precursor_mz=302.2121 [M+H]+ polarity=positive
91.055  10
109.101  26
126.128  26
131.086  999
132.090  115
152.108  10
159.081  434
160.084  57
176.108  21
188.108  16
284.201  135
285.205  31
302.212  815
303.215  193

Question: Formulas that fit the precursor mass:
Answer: C19H27NO2 (+2.1 ppm), C9H25F2N7O2 (+3.5 ppm), C14H27F4NO (+6.5 ppm); 9 CHNOPSFCl formulas within 10 ppm
Question: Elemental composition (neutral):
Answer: C19H27NO2
Question: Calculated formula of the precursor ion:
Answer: C19H28NO2+
Question: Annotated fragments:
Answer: 284.201 C19H26NO+, 159.081 C11H11O+, 131.086 C10H11+
Question: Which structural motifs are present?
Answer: amide, alcohol, benzene ring
Question: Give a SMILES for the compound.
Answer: Cc1ccccc1C1(C(=O)NCC2CCCC(CO)C2)CC1
Question: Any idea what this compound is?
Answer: N-{[(1S,3R)-3-(hydroxymethyl)cyclohexyl]methyl}-1-(2-methylphenyl)cyclopropane-1-carboxamide
Question: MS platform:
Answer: Bruker timsTOF Pro 2
Question: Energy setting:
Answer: 20 eV
Question: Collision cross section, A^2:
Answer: 174.5
